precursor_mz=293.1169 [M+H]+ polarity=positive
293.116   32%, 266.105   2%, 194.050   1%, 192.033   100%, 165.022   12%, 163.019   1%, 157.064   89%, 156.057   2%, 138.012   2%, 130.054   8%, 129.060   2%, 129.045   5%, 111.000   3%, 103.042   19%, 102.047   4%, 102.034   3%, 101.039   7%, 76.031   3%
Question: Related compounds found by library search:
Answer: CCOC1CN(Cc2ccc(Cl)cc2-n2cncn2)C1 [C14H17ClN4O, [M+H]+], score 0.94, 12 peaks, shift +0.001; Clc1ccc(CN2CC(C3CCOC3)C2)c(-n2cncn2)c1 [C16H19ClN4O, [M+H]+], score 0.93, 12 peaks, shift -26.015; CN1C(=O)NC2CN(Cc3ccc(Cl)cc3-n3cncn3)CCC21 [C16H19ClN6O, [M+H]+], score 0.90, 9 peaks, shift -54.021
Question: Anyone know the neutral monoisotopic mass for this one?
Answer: 292.1091
Question: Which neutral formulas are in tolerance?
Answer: C14H17ClN4O (+1.8 ppm), C12H22ClN2O2P (-3.8 ppm), C13H21ClO5 (+6.4 ppm), C17H13FN4 (-9.6 ppm), C11H21ClN4OS (-9.7 ppm); 41 CHNOPSFCl formulas within 10 ppm
Question: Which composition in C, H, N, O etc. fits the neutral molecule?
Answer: C14H17ClN4O
Question: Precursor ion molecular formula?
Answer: C14H18ClN4O+
Question: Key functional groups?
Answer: alcohol; tertiary amine; benzene ring; aryl chloride
Question: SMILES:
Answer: OCCC1CN(Cc2ccc(Cl)cc2-n2cncn2)C1
Question: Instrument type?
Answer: Bruker timsTOF Pro 2
Question: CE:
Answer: 20/40/60 eV combined
Question: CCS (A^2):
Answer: 167.0
